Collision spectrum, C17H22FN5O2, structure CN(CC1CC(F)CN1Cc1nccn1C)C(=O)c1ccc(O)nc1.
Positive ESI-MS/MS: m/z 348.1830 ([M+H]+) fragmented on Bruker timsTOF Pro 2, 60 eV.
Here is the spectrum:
**intense (>30%)** 95.0611	122.0247 [C6H4NO2+]
**moderate (5-30%)** 94.0294
**faint (<5%)** 94.0662	102.0721 [C5H9FN+]	114.0719 [C6H9FN+]	223.0884 [C11H12FN2O2+]
Ion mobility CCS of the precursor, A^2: 177.6
